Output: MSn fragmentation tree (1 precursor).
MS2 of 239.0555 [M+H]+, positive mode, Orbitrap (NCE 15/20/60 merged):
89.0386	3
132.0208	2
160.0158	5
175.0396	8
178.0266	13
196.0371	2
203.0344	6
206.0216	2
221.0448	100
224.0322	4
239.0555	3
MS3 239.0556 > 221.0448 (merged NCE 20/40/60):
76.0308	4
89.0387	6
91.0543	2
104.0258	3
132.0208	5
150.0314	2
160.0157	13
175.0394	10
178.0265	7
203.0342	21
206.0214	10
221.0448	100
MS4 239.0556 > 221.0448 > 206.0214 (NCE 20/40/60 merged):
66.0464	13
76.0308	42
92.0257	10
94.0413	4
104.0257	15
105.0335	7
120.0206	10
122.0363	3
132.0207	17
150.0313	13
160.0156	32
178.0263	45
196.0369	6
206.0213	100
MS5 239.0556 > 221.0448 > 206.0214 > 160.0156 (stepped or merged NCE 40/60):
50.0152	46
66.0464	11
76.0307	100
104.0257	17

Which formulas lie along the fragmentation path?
C11H11O6+ -(H2O)-> C11H9O5+ -(CH3)-> C10H6O5+ -(CH2O2)-> C9H4O3+
Which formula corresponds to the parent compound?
C11H10O6
What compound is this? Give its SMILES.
COc1cc2c(c(O)c1C(=O)O)C(=O)OCC2
Compound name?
8-Hydroxy-6-methoxy-1-oxo-3,4-dihydroisochromene-7-carboxylic acid
